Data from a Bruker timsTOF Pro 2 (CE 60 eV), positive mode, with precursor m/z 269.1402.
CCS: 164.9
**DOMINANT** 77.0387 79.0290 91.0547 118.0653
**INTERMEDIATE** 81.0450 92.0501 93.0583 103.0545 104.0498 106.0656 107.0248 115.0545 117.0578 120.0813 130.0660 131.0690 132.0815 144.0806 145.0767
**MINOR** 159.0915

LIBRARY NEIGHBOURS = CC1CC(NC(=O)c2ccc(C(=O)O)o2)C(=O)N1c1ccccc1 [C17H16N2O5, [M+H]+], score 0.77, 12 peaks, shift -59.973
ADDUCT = [M+H]+
CANDIDATE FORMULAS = C15H16N4O (+1.9 ppm), C11H21FO6 (+2.6 ppm), C10H16F4N4 (+6.8 ppm), C10H22FN2O3P (-8.5 ppm); 17 CHNOPSFCl formulas within 10 ppm
FORMULA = C15H16N4O
FRAGMENTS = 118.0653 C8H8N+; 104.0498 C7H6N+; 91.0547 C7H7+; 79.0290 C4H3N2+; 77.0387 C6H5+
SMILES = C1CN(c2ccccc2)CCN1c1oc(C)nc1C#N
